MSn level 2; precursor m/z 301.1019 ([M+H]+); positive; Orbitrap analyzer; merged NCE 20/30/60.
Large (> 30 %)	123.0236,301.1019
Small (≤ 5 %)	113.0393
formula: C13H17FN2O3S
fragments: 123.0236 C7H4FO+
groups: amide; sulfonamide; benzene ring; aryl fluoride
smiles: CS(=O)(=O)N1CCCN(C(=O)c2ccccc2F)CC1
